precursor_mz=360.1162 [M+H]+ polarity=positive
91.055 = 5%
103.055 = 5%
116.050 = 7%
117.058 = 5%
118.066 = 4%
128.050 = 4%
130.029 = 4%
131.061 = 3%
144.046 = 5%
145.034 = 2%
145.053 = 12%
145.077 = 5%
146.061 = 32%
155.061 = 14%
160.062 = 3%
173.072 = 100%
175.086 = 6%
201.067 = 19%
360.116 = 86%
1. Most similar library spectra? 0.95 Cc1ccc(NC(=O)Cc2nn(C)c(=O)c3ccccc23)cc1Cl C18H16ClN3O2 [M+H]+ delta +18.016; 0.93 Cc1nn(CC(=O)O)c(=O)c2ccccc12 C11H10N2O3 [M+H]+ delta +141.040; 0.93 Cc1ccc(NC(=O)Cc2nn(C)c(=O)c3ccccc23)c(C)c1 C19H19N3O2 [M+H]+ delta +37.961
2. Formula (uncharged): C18H15F2N3O3
3. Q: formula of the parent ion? C18H16F2N3O3+
4. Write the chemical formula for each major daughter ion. 175.086 C10H11N2O+; 160.062 C9H8N2O+; 130.029 C8H4NO+
5. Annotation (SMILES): COc1c(F)cc(NC(=O)Cc2nn(C)c(=O)c3ccccc23)cc1F
6. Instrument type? Bruker timsTOF Pro 2
7. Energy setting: 20/40/60 eV combined
8. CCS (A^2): 186.2
